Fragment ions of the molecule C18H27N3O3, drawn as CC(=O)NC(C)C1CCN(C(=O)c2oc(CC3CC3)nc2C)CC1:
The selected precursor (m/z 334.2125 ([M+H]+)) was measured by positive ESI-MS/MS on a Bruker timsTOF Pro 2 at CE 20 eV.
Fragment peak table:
MZ <- c(86.061, 112.113, 136.076, 155.119, 164.071, 197.129, 275.176, 292.203, 334.213)
rel <- c(3, 3, 2, 7, 7, 100, 7, 3, 69)
ion <- c("C4H8NO+", "C7H14N+", "C8H10NO+", "C8H15N2O+", "C9H10NO2+", "C10H17N2O2+", "C16H23N2O2+", "C16H26N3O2+", "C18H28N3O3+")
CCS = 181.1
